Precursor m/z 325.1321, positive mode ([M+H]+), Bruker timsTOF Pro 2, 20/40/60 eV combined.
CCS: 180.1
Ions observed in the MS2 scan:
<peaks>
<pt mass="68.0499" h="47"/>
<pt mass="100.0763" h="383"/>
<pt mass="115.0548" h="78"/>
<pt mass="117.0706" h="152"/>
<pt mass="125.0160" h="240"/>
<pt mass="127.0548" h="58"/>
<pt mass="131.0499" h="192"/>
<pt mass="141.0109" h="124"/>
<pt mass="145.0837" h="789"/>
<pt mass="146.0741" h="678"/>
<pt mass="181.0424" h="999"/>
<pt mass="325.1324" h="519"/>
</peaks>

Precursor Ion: C16H22ClN2O3+
Fragments: 181.0424 C10H10ClO+; 131.0499 C9H7O+; 125.0160 C7H6Cl+; 117.0706 C9H9+; 100.0763 C5H10NO+
Formula: C16H21ClN2O3
Groups: amide, methoxy, secondary amine, benzene ring, pyrrolidine, aryl chloride
Smiles: C1(C(=O)NC2CCCOc3c(Cl)cccc32)CC(OC)CN1
Name: (2R,4S)-N-(9-chloro-2,3,4,5-tetrahydro-1-benzoxepin-5-yl)-4-methoxypyrrolidine-2-carboxamide
